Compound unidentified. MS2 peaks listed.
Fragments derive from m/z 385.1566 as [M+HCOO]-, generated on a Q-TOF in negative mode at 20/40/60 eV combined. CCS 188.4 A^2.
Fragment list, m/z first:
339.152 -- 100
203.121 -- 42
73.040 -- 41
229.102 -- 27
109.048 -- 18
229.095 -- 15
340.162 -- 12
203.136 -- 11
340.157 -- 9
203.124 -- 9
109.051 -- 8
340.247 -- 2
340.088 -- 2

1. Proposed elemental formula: C20H21FN2O2
2. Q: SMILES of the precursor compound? O=C(Cc1cccc(F)c1)NCC(=O)NC1CCCc2ccccc21
